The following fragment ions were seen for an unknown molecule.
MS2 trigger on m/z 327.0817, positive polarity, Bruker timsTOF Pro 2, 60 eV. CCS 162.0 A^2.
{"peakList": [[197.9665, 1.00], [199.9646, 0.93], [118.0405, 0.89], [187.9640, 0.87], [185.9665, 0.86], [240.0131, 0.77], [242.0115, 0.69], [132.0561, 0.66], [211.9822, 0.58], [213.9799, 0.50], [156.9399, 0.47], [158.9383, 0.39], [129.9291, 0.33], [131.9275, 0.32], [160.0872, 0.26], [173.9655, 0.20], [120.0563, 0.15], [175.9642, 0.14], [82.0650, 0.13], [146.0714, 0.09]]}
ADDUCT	[M+H]+
FORMULA	C13H19BrN4O
SMILES	Brc1cncnc1N1CCCC1CN1CCOCC1
NAME	4-{[1-(5-bromopyrimidin-4-yl)pyrrolidin-2-yl]methyl}morpholine
